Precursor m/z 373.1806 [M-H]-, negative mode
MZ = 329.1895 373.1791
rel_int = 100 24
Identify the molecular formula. C25H26O3. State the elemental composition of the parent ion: C25H25O3-. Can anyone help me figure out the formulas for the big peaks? 329.1895 C24H25O-. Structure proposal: O=C(O)C=Cc1ccc(-c2ccc(O)c(C34CC5CC(CC(C5)C3)C4)c2)cc1. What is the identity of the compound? Adarotene. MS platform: Orbitrap ID-X. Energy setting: NCE 60.
